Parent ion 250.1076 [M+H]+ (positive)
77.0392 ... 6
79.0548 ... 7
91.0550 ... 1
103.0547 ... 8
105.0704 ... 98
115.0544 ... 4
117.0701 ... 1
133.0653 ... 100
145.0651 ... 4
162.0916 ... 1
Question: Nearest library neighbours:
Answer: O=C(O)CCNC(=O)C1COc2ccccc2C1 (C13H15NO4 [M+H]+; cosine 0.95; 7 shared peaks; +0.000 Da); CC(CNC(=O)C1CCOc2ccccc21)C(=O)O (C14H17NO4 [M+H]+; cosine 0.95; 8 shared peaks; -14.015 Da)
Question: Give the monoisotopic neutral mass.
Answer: 249.1001
Question: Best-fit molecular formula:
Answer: C13H15NO4
Question: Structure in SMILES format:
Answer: O=C(O)CCNC(=O)C1CCOc2ccccc21
Question: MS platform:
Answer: Bruker timsTOF Pro 2
Question: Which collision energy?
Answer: 40 eV
Question: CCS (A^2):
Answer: 153.8
